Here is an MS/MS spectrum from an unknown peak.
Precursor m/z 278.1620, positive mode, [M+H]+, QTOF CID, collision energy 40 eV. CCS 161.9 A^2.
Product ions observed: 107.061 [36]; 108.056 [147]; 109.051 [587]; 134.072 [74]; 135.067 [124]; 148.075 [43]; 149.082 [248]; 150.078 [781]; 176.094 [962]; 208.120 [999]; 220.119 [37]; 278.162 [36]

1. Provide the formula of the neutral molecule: C13H19N5O2
2. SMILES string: COCCN(c1cc(C)nc2ncnn12)C1CCOC1
